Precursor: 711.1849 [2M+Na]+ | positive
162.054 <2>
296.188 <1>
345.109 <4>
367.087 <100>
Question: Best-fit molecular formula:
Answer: C15H15F3N2O4
Question: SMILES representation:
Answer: CNC(=O)c1cccc(C(=O)N2CC(C(=O)O)C(C(F)(F)F)C2)c1
Question: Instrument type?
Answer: Bruker timsTOF Pro 2
Question: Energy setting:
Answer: 40 eV
Question: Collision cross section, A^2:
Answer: 245.2
